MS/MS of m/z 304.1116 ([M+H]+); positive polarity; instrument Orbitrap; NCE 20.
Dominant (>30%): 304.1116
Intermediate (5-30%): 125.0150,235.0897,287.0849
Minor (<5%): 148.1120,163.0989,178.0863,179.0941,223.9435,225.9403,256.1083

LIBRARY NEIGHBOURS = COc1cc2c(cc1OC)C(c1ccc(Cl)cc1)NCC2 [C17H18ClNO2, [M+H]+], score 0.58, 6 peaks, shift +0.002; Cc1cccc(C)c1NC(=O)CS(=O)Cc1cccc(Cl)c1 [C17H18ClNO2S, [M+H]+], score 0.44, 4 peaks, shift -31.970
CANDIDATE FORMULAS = C15H17N3O2S (+0.6 ppm), C14H19ClFNO3 (+1.9 ppm), C12H15F2N3O4 (+4.2 ppm), C9H20Cl2FN5O (+4.7 ppm); 22 CHNOPSFCl formulas within 5 ppm
FORMULA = C15H17N3O2S
FRAGMENTS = 287.0849 C15H15N2O2S+; 256.1083 C14H14N3O2+; 178.0863 C10H12NO2+
NEUTRAL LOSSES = H3N (ammonia) to 287.0849, CH4S (methanethiol) to 256.1083
GROUPS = aniline nitrogen, thioether, benzene ring, morpholine, pyrimidine
SMILES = CSc1nccc(Oc2ccc(N3CCOCC3)cc2)n1
